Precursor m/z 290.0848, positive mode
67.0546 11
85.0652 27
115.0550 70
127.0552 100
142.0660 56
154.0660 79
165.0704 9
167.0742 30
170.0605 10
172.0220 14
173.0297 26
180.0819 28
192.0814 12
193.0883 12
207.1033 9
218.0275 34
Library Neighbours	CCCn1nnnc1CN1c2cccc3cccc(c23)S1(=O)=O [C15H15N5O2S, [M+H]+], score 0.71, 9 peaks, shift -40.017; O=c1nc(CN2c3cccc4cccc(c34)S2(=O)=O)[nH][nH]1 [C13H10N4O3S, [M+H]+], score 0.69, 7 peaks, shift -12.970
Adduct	[M+H]+
Candidate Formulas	C9H14F3NO6 (+0.7 ppm), C15H15NO3S (+0.9 ppm), C9H21Cl2N3OS (-2.5 ppm), C11H14F2N3O2P (-5.7 ppm), C8H20NO6PS (+9.1 ppm); 38 CHNOPSFCl formulas within 10 ppm
Formula	C15H15NO3S
Groups	aniline nitrogen, sulfonamide, benzene ring
Smiles	O=S1(=O)c2cccc3cccc(c23)N1CC1CCCO1
Name	3-[(oxolan-2-yl)methyl]-2lambda6-thia-3-azatricyclo[6.3.1.0,4,12]dodeca-1(12),4,6,8,10-pentaene-2,2-dione
Instrument	Bruker timsTOF Pro 2
Collision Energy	40 eV
Ccs	158.6
